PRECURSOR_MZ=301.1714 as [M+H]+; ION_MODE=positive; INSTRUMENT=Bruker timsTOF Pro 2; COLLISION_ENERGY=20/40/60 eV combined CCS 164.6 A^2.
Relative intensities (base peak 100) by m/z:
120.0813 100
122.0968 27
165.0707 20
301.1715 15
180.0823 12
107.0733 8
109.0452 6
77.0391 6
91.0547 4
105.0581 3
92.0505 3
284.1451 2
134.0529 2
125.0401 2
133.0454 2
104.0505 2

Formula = C18H21FN2O
Smiles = COc1ccc2c(c1F)CCC2NCc1cnc(C)cc1C
